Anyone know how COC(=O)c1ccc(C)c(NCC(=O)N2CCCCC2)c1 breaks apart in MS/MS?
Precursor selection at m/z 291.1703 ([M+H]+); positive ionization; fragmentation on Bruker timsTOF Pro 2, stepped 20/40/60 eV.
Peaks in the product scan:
178.0869 1.00; 259.1450 0.63; 86.0965 0.19; 91.0546 0.12; 118.0655 0.09; 121.0651 0.08; 146.0604 0.07; 119.0579 0.06; 291.1709 0.06; 89.0387 0.05
